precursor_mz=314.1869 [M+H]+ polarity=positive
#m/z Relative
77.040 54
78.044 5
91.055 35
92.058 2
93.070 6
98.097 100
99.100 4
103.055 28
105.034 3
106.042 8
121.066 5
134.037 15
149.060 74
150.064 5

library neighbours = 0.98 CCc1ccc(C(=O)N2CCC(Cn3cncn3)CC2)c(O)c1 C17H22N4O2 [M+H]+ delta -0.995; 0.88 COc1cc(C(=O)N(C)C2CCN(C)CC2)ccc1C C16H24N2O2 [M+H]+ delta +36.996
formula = C18H23N3O2
rdbe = 9
smiles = CCc1ccc(C(=O)N2CCC(Cn3cccn3)CC2)c(O)c1
instrument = Bruker timsTOF Pro 2
collision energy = 60 eV
ccs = 174.3
